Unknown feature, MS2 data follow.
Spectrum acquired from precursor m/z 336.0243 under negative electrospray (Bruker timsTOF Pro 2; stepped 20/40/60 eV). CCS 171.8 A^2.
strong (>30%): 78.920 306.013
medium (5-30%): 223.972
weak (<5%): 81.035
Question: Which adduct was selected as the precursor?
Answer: [M-H]-
Question: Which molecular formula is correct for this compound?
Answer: C15H16BrNO3
Question: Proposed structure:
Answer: Cc1ccoc1C(=O)NC(C)(CO)c1cccc(Br)c1
